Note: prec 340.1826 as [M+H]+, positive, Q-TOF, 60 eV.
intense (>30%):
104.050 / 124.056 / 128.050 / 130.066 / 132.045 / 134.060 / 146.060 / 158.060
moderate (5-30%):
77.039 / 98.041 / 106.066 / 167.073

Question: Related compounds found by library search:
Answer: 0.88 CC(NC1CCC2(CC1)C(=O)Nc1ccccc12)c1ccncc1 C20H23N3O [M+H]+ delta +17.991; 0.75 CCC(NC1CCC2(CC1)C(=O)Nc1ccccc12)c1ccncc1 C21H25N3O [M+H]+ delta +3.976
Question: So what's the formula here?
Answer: C20H22FN3O
Question: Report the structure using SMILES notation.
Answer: CC(NC1CCC2(CC1)C(=O)Nc1ccccc12)c1ccncc1F
